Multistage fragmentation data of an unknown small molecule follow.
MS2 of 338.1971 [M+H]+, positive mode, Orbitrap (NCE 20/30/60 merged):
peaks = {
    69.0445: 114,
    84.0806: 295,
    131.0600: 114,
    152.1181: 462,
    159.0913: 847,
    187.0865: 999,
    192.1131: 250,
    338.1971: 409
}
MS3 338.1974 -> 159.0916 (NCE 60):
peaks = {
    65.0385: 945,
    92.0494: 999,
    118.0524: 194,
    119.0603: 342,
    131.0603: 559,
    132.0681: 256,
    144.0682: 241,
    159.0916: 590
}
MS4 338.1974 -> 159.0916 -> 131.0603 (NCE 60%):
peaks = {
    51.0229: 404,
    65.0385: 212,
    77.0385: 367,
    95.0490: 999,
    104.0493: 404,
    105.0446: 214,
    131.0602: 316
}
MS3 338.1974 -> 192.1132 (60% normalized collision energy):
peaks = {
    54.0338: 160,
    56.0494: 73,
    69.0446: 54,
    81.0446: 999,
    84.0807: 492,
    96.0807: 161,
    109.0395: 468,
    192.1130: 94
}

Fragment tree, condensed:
C19H24N5O+ -(C9H13N3O)-> C10H11N2+ -(C2H4)-> C8H7N2+
C19H24N5O+ -(C9H10N2)-> C10H14N3O+
1. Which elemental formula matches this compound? C19H23N5O
2. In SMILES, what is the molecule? c1ccc2c(c1)nc(CC)n2CC(=O)N1CCCCC1c1ncc[nH]1
